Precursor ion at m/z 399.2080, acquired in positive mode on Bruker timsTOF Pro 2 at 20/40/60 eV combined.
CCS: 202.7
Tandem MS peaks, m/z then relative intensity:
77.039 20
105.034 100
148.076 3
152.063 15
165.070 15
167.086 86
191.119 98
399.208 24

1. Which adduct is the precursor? [M+H]+
2. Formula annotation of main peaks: 191.119 C11H15N2O+, 167.086 C13H11+, 105.034 C7H5O+
3. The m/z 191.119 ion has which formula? C11H15N2O+
4. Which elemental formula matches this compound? C26H26N2O2
5. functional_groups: amide; benzene ring; piperazine
6. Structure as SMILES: O=C(CC(c1ccccc1)c1ccccc1)N1CCN(C(=O)c2ccccc2)CC1
7. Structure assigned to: 1-(4-benzoylpiperazin-1-yl)-3,3-diphenylpropan-1-one
